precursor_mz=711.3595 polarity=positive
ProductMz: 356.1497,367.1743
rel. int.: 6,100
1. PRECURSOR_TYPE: [2M+Na]+
2. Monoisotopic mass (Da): 344.1848
3. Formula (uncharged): C18H24N4O3
4. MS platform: Bruker timsTOF Pro 2
5. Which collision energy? 20 eV
6. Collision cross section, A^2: 261.6
